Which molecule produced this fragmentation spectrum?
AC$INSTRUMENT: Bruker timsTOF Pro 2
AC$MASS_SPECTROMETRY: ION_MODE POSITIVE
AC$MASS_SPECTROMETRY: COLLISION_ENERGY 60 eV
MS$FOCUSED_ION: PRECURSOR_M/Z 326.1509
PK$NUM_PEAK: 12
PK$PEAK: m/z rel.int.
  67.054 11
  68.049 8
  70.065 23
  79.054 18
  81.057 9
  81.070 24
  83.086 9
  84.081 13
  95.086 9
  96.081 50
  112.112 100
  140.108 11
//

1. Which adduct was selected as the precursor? [M+H]+
2. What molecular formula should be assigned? C18H19N3O3
3. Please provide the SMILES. O=C1CCCCCCN1Cc1nc(-c2cc3ccccc3o2)no1
